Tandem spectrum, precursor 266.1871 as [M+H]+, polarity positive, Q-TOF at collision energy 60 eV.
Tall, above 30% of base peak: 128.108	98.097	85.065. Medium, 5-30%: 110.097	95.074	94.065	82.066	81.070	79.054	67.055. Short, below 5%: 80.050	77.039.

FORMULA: C14H23N3O2
SMILES: c1(C2CCCC2)noc(CN2CC(C)C(CO)C2)n1
